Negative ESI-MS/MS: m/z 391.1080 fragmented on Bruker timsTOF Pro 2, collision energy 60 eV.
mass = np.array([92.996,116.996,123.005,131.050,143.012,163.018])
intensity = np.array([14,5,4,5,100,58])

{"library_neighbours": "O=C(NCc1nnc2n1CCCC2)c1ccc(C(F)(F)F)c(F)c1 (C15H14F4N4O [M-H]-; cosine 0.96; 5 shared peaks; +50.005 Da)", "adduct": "[M-H]-", "candidate_formulas": "C20H16F4N2O2 (+1.2 ppm), C19H22Cl2N4O (-4.6 ppm), C13H22ClN6O4P (+6.1 ppm), C13H30ClN2O3PS2 (+7.3 ppm); 163 CHNOPSFCl formulas within 10 ppm", "formula": "C20H16F4N2O2", "fragments": "163.018 C7H3F4-; 143.012 C7H2F3-; 123.005 C7HF2-", "smiles": "Cc1ccc(-c2nc(CCNC(=O)c3ccc(C(F)(F)F)c(F)c3)co2)cc1"}
